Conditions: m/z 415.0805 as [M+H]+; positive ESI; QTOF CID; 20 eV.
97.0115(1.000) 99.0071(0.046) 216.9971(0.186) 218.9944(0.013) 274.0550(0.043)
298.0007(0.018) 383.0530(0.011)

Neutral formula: C17H19FN2O5S2. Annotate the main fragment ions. 274.0550 C11H13FNO4S+, 216.9971 C8H6FO4S+. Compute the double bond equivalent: 9. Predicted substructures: ester; amide; methoxy; sulfonamide; benzene ring; thiophene; aryl fluoride. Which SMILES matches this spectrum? CCN(CC(=O)NCc1cccs1)S(=O)(=O)c1cccc(F)c1C(=O)OC. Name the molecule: methyl 2-[ethyl({[(thiophen-2-yl)methyl]carbamoyl}methyl)sulfamoyl]-6-fluorobenzoate.
